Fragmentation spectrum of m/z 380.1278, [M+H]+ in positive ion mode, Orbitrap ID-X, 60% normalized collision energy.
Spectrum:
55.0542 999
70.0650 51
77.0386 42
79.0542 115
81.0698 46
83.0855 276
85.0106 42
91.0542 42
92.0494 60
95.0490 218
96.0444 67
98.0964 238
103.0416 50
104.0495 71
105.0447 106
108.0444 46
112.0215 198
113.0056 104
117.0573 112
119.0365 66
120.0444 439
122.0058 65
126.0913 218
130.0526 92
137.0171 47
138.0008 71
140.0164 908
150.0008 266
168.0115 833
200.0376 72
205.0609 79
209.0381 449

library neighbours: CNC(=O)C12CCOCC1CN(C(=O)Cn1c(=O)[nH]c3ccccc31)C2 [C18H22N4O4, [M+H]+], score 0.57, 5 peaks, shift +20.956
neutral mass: 379.1202
formula: C17H21N3O5S
fragments: 168.0115 C7H6NO2S+; 140.0164 C6H6NOS+; 55.0542 C4H7+
smiles: COC(=O)CN1N=C(C(=O)N2CCCCCC2)S(=O)(=O)c2ccccc21
name: METHYL [3-(1-AZEPANYLCARBONYL)-4,4-DIOXIDO-1H-4,1,2-BENZOTHIADIAZIN-1-YL]ACETATE
